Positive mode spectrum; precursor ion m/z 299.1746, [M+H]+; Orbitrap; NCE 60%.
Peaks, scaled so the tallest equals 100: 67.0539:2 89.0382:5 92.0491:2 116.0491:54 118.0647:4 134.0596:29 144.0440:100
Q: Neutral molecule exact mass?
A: 298.1681
Q: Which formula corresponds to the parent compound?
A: C18H22N2O2
Q: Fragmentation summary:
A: 144.0440 C9H6NO+; 134.0596 C8H8NO+; 116.0491 C8H6N+
Q: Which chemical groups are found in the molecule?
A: amide, pyridine
Q: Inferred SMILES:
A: O=C(NCC1CCOC2(CCC2)C1)c1cc2ccccn2c1
Q: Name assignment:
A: N-({5-oxaspiro[3.5]nonan-8-yl}methyl)indolizine-2-carboxamide
